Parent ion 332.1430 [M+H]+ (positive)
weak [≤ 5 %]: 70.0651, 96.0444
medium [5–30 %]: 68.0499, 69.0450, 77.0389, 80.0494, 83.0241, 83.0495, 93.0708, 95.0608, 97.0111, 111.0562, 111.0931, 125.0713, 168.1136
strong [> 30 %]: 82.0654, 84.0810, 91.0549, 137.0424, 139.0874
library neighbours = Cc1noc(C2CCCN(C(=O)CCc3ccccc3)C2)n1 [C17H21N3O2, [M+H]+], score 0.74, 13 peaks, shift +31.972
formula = C17H21N3O2S
fragments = 139.0874 C7H11N2O+; 137.0424 C8H9S+; 95.0608 C5H7N2+; 93.0708 C7H9+; 91.0549 C7H7+; 84.0810 C5H10N+; 83.0241 C3H3N2O+; 82.0654 C5H8N+
diagnostic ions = 84.0810 = tetrahydropyridinium (piperidine type)
name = 1-[3-(3-methyl-1,2,4-oxadiazol-5-yl)piperidin-1-yl]-2-[(4-methylphenyl)sulfanyl]ethan-1-one
smiles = Cc1ccc(SCC(=O)N2CCCC(c3nc(C)no3)C2)cc1
instrument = Bruker timsTOF Pro 2
collision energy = 60 eV
ccs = 170.5
